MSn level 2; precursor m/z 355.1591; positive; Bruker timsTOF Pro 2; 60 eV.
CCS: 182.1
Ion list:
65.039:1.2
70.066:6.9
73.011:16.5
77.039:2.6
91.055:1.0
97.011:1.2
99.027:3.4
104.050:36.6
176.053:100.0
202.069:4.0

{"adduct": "[M+H]+", "formula": "C19H22N4OS", "smiles": "Cc1nc(-c2ccccc2)sc1C(C)N(C)Cc1nc(C2CC2)no1"}
